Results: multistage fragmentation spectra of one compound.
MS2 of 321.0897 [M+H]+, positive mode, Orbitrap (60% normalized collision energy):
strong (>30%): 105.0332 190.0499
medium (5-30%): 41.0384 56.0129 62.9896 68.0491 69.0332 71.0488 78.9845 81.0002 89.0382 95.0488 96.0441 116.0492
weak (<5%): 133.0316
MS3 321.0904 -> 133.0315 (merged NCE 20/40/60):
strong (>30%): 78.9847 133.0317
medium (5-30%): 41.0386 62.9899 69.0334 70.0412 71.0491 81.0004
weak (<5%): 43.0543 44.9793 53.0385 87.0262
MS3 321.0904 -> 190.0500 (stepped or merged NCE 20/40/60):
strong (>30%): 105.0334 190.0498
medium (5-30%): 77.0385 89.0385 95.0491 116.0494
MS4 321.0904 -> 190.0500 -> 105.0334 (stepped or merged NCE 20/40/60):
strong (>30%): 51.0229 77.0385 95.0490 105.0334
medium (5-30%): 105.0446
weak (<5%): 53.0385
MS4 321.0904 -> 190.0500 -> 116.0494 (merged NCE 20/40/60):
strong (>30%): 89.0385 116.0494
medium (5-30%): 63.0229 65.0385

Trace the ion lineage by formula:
C15H17N2O4S+ -(C10H8N2O2)-> C5H9O2S+
Formula: C15H16N2O4S
Smiles: S(C)(=O)(=O)C1CCN(C(=O)c2cc(-c3ccccc3)on2)C1
